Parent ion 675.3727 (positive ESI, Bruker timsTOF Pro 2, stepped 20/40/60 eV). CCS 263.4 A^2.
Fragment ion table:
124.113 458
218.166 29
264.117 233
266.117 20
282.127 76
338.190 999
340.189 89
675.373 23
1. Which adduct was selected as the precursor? [2M+H]+
2. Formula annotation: C17H27N3O2S
3. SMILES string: C=CCN1CCC(Nc2ccc(S(=O)(=O)C(C)(C)C)nc2)CC1
